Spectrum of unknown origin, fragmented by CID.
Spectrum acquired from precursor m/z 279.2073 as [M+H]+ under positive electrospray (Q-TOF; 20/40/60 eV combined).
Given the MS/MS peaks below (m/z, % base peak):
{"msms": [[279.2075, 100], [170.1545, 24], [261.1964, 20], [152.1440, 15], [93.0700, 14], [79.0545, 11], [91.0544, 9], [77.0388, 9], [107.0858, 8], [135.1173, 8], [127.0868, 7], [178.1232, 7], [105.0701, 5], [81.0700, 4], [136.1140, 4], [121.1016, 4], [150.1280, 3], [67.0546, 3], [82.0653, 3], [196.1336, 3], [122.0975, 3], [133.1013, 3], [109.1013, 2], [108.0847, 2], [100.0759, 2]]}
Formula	C16H26N2O2
Smiles	C12(CCC(O)CC1)CCN(C(=O)CC(C)(C)C#N)CC2
Name	4-{9-hydroxy-3-azaspiro[5.5]undecan-3-yl}-2,2-dimethyl-4-oxobutanenitrile
